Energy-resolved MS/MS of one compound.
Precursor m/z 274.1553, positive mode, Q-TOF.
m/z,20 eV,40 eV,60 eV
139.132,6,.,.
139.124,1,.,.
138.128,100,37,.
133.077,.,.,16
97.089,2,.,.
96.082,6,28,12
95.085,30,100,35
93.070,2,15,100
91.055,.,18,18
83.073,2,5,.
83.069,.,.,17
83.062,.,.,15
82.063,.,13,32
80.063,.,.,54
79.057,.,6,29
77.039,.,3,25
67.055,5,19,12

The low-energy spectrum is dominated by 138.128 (C9H16N+), the high-energy spectrum by 93.070 (C7H9+).
{"adduct": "[M+H]+", "fragments": "138.128 C9H16N+, 96.082 C6H10N+, 95.085 C7H11+, 93.070 C7H9+, 91.055 C7H7+, 80.063 C6H8+, 77.039 C6H5+, 67.055 C5H7+", "formula": "C15H19N3O2", "smiles": "CN(Cc1nc(-c2ccoc2)no1)C(C1CC1)C1CC1"}
